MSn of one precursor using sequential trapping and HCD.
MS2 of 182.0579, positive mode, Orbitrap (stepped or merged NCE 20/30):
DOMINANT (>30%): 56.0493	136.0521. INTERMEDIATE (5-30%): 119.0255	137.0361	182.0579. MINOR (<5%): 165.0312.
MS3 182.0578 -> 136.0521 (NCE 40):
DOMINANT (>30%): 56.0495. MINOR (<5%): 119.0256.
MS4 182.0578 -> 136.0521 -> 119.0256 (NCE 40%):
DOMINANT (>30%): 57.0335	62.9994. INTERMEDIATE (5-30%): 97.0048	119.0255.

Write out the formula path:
C5H13NO4P+ -(CH2O2)-> C4H11NO2P+ -(H3N)-> C4H8O2P+
{"adduct": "[M+H]+", "formula": "C5H12NO4P", "class": "Organic acids and derivatives > Carboxylic acids and derivatives > Amino acids, peptides, and analogues", "np_class": "Amino acids and Peptides / Small peptides / Aminoacids", "name": "Phosphinothricin", "smiles": "CP(=O)(O)CCC(N)C(=O)O"}
